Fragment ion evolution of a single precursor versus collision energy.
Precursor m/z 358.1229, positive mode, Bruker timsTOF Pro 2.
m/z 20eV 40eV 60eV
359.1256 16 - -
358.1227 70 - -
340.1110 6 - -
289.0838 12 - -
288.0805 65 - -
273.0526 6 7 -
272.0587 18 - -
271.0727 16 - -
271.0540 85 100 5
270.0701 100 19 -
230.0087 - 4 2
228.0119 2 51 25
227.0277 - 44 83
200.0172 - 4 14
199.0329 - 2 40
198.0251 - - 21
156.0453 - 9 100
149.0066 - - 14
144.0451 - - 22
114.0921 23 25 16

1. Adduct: [M+H]+
2. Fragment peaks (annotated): 288.0805 C14H14N3O2S+, 271.0540 C14H11N2O2S+, 270.0701 C14H12N3OS+, 228.0119 C12H6NO2S+, 227.0277 C12H7N2OS+, 200.0172 C11H6NOS+, 199.0329 C11H7N2S+, 198.0251 C11H6N2S+
3. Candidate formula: C18H19N3O3S
4. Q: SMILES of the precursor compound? CC(C)C(=O)NCCNC(=O)c1csc(-c2cc3ccccc3o2)n1
